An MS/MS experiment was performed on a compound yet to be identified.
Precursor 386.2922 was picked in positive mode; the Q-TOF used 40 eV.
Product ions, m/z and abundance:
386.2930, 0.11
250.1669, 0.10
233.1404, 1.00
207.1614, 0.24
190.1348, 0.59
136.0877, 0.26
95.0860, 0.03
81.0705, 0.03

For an [M+H]+ ion, the uncharged species has mass 386.2922 - 1.0073 = 385.2849 Da.
12 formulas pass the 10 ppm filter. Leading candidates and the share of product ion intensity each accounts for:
C19H36FN5O2 -1.0 ppm, 100%
C22H35N5O +2.0 ppm, 100%
C20H40N3O2P -2.3 ppm, 100%
C21H40ClN3O -2.8 ppm, 88%
Coverage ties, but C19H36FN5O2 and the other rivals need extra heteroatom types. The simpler C22H35N5O is right (+2.0 ppm; RDBE 8).
Candidate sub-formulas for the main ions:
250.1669 C12H20N5O+, loss of C10H16
233.1404 C12H17N4O+, loss of C10H19N
207.1614 C11H19N4+, loss of C11H17NO
190.1348 C11H16N3+, loss of C11H20N2O
136.0877 C7H10N3+, loss of C15H26N2O
Taken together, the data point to 1-[1-(6-ethylpyrimidin-4-yl)piperidin-4-yl]-3-{spiro[4.5]decan-6-yl}urea (C22H35N5O; CCc1cc(N2CCC(NC(=O)NC3CCCCC34CCCC4)CC2)ncn1).
